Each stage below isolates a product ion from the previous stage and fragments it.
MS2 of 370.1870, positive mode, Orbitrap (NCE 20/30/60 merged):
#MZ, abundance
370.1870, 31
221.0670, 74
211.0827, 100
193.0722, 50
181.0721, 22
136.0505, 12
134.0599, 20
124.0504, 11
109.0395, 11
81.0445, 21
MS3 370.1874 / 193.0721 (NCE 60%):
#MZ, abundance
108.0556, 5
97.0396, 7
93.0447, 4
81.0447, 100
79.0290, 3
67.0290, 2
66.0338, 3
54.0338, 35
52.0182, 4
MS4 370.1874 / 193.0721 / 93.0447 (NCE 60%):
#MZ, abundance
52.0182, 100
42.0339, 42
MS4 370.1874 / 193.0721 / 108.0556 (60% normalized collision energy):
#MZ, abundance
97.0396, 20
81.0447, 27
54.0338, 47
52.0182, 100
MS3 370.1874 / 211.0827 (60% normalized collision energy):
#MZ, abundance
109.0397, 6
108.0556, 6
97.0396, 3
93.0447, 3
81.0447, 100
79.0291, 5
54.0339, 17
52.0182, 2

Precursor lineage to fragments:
C19H24N5O3+, minus C11H15NO gives C8H9N4O2+
Adduct	[M+H]+
Formula	C19H23N5O3
Smiles	CCC(C)c1ccc(NC(=O)Cn2cnc3c2c(=O)n(C)c(=O)n3C)cc1
